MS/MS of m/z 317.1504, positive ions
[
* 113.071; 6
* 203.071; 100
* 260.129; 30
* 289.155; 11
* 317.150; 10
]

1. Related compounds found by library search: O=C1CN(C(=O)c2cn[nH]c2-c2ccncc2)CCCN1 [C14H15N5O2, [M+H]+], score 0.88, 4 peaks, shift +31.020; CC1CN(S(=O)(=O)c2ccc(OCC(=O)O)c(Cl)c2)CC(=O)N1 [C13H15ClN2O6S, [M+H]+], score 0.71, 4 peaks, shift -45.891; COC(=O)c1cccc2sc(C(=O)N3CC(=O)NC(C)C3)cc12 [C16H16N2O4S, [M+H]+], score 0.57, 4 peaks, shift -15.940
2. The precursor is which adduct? [M+H]+
3. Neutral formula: C17H20N2O4
4. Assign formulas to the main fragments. 289.155 C16H21N2O3+, 260.129 C15H18NO3+, 203.071 C12H11O3+, 113.071 C5H9N2O+
5. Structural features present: amide, lactam, methoxy, benzene ring, piperazine, furan
6. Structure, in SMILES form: COc1cc(C)cc2c(C)c(C(=O)N3CC(=O)NC(C)C3)oc12
7. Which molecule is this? 4-(7-methoxy-3,5-dimethyl-1-benzofuran-2-carbonyl)-6-methylpiperazin-2-one
8. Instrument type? Bruker timsTOF Pro 2
9. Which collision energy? 20 eV
10. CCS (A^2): 177.4
